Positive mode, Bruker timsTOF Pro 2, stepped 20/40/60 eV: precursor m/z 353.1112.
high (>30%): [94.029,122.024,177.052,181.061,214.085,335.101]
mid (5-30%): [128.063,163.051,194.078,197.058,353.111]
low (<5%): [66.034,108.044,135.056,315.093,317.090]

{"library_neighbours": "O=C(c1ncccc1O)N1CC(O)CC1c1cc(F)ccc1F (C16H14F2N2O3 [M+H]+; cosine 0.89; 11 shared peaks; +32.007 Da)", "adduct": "[M+H]+", "candidate_formulas": "C17H15F3N2O3 (+1.3 ppm), C12H13FN8O4 (-1.3 ppm), C14H25ClN2O2S2 (-1.9 ppm), C17H18ClF5 (+6.3 ppm); 105 CHNOPSFCl formulas within 10 ppm", "formula": "C17H15F3N2O3", "fragments": "335.101 C17H14F3N2O2+, 214.085 C11H11F3N+, 181.061 C8H9N2O3+, 122.024 C6H4NO2+, 94.029 C5H4NO+", "name": "2-{4-hydroxy-2-[4-(trifluoromethyl)phenyl]pyrrolidine-1-carbonyl}pyridin-3-ol", "smiles": "O=C(c1ncccc1O)N1CC(O)CC1c1ccc(C(F)(F)F)cc1"}
